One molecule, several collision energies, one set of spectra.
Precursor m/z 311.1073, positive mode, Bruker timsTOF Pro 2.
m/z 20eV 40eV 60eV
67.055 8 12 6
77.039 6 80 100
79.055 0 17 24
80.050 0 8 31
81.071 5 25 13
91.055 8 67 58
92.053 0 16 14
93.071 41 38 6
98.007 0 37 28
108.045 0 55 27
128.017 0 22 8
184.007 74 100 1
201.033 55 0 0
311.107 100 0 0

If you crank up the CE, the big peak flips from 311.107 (C14H19N2O4S+) to 77.039 (C6H5+).
Question: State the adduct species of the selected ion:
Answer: [M+H]+
Question: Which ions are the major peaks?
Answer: 201.033 C7H9N2O3S+, 184.007 C7H6NO3S+, 128.017 C5H6NOS+, 108.045 C6H6NO+, 98.007 C4H4NS+, 93.071 C7H9+, 91.055 C7H7+, 81.071 C6H9+
Question: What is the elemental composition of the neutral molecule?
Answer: C14H18N2O4S
Question: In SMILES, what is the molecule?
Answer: CS(=O)(=O)c1cccnc1C(=O)NC1CC2(CCOC2)C1
Question: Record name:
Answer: 3-methanesulfonyl-N-{6-oxaspiro[3.4]octan-2-yl}pyridine-2-carboxamide
